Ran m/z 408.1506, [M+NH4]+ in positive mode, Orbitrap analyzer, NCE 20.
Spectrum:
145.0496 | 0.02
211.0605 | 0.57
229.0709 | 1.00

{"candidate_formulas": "C16H22O11 (+1.4 ppm), C13H23FO12 (-1.5 ppm), C14H18F3N6O2P (-3.4 ppm); 79 CHNOPSFCl formulas within 5 ppm", "formula": "C16H22O11", "precursor_ion": "C16H26NO11+", "class": "Organooxygen compounds", "smiles": "CC1OC(=O)CC2C(C(=O)O)=COC(OC3OC(CO)C(O)C(O)C3O)C12", "main_family": "Oleaceae"}
